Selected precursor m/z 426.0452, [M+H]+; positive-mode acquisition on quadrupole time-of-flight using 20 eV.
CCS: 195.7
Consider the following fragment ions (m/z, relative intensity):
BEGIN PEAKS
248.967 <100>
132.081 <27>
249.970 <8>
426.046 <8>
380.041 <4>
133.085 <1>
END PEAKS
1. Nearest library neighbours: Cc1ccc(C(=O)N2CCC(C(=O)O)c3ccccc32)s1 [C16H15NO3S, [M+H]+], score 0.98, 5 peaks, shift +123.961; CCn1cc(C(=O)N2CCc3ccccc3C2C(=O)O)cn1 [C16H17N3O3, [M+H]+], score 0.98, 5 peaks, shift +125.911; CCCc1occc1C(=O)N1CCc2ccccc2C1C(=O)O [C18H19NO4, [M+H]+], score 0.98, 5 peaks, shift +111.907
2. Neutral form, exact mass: 425.0375
3. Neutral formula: C20H16BrN3O3
4. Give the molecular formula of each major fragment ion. 380.041 C19H15BrN3O+, 248.967 C10H6BrN2O+, 132.081 C9H10N+
5. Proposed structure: O=C(O)C1Cc2ccccc2CN1C(=O)c1cnn(-c2ccc(Br)cc2)c1
